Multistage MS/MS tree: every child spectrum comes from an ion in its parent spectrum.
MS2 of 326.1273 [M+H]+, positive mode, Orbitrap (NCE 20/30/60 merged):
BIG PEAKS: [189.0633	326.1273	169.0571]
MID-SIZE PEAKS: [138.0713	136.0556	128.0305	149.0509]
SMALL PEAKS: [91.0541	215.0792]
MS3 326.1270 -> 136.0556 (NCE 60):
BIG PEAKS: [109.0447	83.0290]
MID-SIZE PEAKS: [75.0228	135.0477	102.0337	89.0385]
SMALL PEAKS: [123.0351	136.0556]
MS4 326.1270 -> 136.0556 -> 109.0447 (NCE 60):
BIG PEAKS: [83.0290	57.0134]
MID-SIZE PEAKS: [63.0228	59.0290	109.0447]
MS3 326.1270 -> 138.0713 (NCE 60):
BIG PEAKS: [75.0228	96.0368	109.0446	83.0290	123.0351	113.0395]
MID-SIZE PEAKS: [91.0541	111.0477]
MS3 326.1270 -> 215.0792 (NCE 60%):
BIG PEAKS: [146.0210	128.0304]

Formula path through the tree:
C16H16F4N3+ -(C8H9F3N2)-> C8H7FN+ -(CHN)-> C7H6F+
C16H16F4N3+ -(C8H7F3N2)-> C8H9FN+
C16H16F4N3+ -(C6H6FN)-> C10H10F3N2+
1. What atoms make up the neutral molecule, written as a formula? C16H15F4N3
2. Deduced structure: Fc1ccc(N2CCN(c3ncccc3C(F)(F)F)CC2)cc1
